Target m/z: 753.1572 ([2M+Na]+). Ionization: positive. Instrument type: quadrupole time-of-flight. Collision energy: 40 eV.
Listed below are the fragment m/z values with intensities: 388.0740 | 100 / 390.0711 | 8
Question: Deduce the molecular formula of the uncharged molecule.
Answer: C19H15N3O3S
